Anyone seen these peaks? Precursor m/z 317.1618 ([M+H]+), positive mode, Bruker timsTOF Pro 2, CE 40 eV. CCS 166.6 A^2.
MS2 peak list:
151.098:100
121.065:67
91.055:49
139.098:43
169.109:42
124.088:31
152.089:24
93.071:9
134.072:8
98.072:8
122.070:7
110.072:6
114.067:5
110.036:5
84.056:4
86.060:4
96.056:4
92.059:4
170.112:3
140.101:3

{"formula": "C16H20N4O3", "name": "2-(2-methoxyphenyl)-N-[(2R,3S)-2-(3-methyl-1H-1,2,4-triazol-5-yl)oxolan-3-yl]acetamide", "smiles": "COc1ccccc1CC(=O)NC1CCOC1c1nc(C)n[nH]1"}
